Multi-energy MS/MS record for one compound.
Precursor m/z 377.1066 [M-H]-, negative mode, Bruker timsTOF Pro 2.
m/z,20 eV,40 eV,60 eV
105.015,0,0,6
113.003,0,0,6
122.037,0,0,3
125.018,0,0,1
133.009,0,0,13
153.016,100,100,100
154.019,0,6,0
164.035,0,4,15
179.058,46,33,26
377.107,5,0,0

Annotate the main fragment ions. 153.016 C8H3F2O-; 133.009 C8H2FO-
Which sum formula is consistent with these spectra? C17H16F2N4O4
Compound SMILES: Cn1c(=O)c2c(ncn2CCOC(=O)Cc2cccc(F)c2F)n(C)c1=O
What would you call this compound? 2-(1,3-dimethyl-2,6-dioxo-2,3,6,7-tetrahydro-1H-purin-7-yl)ethyl 2-(2,3-difluorophenyl)acetate
